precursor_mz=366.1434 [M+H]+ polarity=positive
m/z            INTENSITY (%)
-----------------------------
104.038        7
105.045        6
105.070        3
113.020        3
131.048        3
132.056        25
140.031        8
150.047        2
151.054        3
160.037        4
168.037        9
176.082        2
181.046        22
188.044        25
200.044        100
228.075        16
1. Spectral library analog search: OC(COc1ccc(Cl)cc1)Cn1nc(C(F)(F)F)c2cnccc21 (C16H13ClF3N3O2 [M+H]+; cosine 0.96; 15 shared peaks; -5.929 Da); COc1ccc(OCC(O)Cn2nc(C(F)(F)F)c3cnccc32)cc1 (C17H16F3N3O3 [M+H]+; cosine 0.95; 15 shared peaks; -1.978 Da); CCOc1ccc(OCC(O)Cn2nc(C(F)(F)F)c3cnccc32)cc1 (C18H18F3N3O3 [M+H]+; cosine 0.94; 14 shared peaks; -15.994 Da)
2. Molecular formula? C18H18F3N3O2
3. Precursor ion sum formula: C18H19F3N3O2+
4. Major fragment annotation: 228.075 C10H9F3N3+; 200.044 C8H5F3N3+; 188.044 C7H5F3N3+; 132.056 C7H6N3+; 131.048 C9H7O+; 105.070 C8H9+
5. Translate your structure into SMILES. Cc1ccc(OCC(O)Cn2nc(C(F)(F)F)c3cnccc32)c(C)c1
6. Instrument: Bruker timsTOF Pro 2
7. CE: 60 eV
8. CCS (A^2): 185.7
